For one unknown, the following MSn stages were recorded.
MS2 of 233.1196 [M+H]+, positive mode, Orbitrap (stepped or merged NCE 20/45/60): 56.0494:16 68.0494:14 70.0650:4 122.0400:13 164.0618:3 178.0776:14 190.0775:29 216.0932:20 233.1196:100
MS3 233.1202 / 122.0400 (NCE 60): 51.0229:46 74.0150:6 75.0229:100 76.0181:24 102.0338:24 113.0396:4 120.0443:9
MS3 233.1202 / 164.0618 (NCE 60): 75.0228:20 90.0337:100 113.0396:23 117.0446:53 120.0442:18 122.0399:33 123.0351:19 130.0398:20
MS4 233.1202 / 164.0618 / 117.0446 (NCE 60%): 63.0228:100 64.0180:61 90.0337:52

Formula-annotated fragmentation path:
C12H14FN4+, minus C4H7N gives C8H7FN3+, minus CH2FN gives C7H5N2+
Q: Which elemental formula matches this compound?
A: C12H13FN4
Q: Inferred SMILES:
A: NC1CCc2nnc(-c3ccccc3F)n2C1
